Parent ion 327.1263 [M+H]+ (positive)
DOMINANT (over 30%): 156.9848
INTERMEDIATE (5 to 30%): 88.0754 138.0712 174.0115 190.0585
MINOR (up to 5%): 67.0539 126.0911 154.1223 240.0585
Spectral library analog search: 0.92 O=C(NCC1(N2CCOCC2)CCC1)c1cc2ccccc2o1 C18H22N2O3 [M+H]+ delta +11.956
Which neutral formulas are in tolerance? C16H20ClFN2O2 (-2.2 ppm), C10H20F5N2O2P (+2.4 ppm), C9H19F5N4OS (-2.9 ppm), C17H15FN4O2 (+3.4 ppm), C11H17F3N4O4 (-3.6 ppm); 28 CHNOPSFCl formulas within 5 ppm
Which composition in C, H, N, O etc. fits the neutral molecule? C16H20ClFN2O2
Parent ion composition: C16H21ClFN2O2+
Candidate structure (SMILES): O=C(NCC1(N2CCOCC2)CCC1)c1c(F)cccc1Cl
Instrument: Orbitrap ID-X
CE: NCE 45%
